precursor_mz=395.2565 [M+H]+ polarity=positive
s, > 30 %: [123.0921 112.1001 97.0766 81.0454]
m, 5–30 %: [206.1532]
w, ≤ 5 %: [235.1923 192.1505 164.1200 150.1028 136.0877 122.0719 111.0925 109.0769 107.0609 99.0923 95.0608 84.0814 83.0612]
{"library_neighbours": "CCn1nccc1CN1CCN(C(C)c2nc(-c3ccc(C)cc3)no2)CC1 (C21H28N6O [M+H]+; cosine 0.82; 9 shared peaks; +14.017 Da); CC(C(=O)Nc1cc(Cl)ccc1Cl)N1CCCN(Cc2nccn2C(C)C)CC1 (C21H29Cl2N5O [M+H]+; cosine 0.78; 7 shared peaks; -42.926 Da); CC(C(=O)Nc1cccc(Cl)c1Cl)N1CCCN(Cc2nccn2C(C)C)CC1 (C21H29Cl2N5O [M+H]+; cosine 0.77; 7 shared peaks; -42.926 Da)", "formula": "C22H30N6O", "rdbe": "11", "groups": "tertiary amine; benzene ring; piperazine; pyrazole", "smiles": "n1(C(C)C)ccc(CN2CCN(C(C)c3nc(-c4ccc(C)cc4)no3)CC2)n1", "instrument": "Bruker timsTOF Pro 2", "collision_energy": "60 eV", "ccs": "203.3"}
